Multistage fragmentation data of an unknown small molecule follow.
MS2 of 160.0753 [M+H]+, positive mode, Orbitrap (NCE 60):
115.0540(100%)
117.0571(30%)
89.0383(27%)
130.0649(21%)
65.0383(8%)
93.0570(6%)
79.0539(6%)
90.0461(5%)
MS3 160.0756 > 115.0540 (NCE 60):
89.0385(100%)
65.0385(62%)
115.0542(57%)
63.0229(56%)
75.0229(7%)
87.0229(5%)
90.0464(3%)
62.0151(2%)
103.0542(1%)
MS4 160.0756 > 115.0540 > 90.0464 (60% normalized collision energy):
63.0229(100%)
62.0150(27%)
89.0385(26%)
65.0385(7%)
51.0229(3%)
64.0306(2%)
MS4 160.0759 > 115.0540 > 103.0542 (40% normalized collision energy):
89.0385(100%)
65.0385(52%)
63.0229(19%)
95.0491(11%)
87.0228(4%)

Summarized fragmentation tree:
C10H10NO+ -(CH3NO)-> C9H7+ -(C2H)-> C7H6+
C10H10NO+ -(CH3NO)-> C9H7+ -(C)-> C8H7+
Assigned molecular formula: C10H9NO. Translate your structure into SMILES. c1c(N)cccc1-c1ccco1. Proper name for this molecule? 3-(furan-2-yl)aniline.
